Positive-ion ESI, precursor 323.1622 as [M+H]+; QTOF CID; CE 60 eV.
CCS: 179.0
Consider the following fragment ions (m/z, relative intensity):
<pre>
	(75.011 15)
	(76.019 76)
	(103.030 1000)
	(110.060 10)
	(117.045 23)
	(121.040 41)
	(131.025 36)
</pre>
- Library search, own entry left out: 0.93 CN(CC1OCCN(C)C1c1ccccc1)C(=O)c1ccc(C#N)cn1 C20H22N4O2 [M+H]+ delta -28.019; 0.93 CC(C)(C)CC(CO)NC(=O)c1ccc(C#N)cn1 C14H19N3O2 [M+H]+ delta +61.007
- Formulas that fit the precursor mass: C17H18N6O (+2.2 ppm), C13H23F5O3 (-5.6 ppm), C12H18F4N6 (+6.3 ppm), C8H21F3N6O4 (-8.4 ppm); 39 CHNOPSFCl formulas within 10 ppm
- What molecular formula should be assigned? C17H18N6O
- Key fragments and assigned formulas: 131.025 C7H3N2O+, 121.040 C6H5N2O+, 103.030 C6H3N2+, 76.019 C5H2N+
- Which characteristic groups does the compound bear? amide; nitrile; pyridine; pyrrolidine
- Which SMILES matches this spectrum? N#Cc1ccc(C(=O)N2CCCC2Cn2cc(C3CC3)nn2)nc1
- Compound: 6-[(2S)-2-[(4-cyclopropyl-1H-1,2,3-triazol-1-yl)methyl]pyrrolidine-1-carbonyl]pyridine-3-carbonitrile
